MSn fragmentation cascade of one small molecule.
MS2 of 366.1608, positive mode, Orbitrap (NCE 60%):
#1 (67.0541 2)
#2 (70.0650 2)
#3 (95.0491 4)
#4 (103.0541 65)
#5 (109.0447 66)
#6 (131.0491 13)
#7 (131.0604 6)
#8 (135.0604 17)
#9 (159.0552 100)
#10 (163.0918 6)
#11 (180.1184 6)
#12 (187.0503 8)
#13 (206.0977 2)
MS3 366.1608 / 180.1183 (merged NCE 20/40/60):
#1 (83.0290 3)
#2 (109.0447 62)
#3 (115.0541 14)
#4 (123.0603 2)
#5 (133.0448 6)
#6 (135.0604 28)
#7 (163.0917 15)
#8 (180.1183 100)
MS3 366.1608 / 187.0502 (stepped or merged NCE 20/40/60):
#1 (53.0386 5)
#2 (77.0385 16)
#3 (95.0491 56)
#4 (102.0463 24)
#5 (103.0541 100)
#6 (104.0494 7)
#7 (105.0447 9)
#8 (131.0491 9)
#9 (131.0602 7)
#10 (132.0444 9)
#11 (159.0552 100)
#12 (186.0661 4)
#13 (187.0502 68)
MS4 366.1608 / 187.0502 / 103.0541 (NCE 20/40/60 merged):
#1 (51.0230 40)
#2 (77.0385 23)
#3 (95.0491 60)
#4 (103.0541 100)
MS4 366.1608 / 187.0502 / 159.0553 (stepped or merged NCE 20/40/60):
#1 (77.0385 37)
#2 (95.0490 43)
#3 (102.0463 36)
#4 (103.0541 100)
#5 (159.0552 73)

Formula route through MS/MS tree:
C21H21FN3O2+, minus C10H6N2O2 gives C11H15FN+
C21H21FN3O2+, minus C11H14FN gives C10H7N2O2+, minus C2N2O2 gives C8H7+
C21H21FN3O2+, minus C11H14FN gives C10H7N2O2+, minus CO gives C9H7N2O+
adduct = [M+H]+
formula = C21H20FN3O2
smiles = O=C(Cc1n[nH]c(=O)c2ccccc12)N1CCCC1Cc1ccc(F)cc1
